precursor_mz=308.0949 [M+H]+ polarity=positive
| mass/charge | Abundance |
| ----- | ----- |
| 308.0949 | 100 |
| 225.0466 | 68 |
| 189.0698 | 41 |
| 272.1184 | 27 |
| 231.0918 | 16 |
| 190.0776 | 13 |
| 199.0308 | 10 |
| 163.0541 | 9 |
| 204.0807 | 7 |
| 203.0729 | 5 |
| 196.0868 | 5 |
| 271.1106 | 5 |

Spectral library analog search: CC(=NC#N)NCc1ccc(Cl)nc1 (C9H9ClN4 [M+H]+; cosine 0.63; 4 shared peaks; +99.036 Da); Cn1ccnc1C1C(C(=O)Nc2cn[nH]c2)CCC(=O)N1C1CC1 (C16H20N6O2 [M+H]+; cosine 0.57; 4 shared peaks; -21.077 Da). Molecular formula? C18H14ClN3. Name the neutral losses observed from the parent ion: ClH (hydrogen chloride) to 272.1184. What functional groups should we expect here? benzene ring; aryl chloride. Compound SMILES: c1(Cl)ccc(C2=CCc3nnc(C)n3-c3ccccc32)cc1. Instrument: Orbitrap ID-X, MSn scans merged into one pseudo-MS2. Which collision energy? merged NCE 20/40/60.
